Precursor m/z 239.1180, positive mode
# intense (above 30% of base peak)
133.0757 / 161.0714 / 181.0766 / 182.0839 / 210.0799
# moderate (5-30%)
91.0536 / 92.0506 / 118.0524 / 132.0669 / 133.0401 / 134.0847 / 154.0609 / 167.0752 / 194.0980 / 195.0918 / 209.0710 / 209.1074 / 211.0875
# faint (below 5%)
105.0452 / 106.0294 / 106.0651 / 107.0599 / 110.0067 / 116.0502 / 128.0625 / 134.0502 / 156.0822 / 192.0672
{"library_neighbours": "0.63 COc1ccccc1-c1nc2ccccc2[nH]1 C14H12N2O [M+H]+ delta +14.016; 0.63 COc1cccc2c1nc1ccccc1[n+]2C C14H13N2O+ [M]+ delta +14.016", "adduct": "[M+H-CH3OH]+", "candidate_formulas": "C16H18N2O2 (+0.4 ppm), C9H18N8S (-2.1 ppm), C11H19ClN6 (+3.6 ppm); 21 CHNOPSFCl formulas within 10 ppm", "formula": "C16H18N2O2", "groups": "amide, methoxy, benzene ring, pyridine", "smiles": "CCN(C(=O)C(OC)c1ccccc1)c1cccnc1", "instrument": "Bruker timsTOF Pro 2", "collision_energy": "40 eV"}
